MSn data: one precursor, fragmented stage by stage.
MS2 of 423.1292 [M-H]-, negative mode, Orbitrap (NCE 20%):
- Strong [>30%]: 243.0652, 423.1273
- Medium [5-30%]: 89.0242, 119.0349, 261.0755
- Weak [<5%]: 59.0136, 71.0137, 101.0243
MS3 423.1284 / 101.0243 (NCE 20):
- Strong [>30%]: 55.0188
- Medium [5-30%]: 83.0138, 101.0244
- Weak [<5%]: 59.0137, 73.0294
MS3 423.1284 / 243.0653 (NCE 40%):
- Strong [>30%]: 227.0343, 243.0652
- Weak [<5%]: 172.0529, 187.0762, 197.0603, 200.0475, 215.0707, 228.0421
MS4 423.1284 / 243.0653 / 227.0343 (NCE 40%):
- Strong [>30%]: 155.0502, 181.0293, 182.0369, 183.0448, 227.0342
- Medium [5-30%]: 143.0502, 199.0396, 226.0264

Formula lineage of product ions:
C20H23O10-, minus C16H18O7 gives C4H5O3-
C20H23O10-, minus C6H12O6 gives C14H11O4-, minus CH4 gives C13H7O4-
{"formula": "C20H24O10", "class": "Phenylpropanoids and polyketides > Coumarins and derivatives > Furanocoumarins", "name": "Isorutarin", "smiles": "CC(C)(OC1OC(CO)C(O)C(O)C1O)C1Cc2cc3ccc(=O)oc3c(O)c2O1", "main_family": "Rutaceae"}
